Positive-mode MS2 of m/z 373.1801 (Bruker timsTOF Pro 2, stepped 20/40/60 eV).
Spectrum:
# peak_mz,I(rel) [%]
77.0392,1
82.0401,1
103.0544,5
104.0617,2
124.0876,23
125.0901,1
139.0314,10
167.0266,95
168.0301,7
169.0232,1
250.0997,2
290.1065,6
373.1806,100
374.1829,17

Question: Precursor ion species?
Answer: [M+H]+
Question: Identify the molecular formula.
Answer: C20H25ClN4O
Question: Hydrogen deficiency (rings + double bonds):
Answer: 10
Question: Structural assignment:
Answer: Cc1cc(Cl)c(C(=O)N2CCCCC2c2nnc3n2CCCC3)cc1C
